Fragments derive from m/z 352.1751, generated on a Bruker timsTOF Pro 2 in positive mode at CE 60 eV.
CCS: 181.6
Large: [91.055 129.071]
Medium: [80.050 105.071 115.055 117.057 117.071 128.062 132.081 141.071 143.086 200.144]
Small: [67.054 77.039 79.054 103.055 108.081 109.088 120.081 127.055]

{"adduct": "[M+H]+", "precursor_ion": "C17H21F3N5+", "diagnostic_ions": "91.055 = benzyl/tropylium", "formula": "C17H20F3N5", "groups": "tertiary amine, benzene ring, pyrrolidine, trifluoromethyl", "smiles": "c1ccccc1C1CN(Cc2nnnn2CC(F)(F)F)C2CCCC12"}
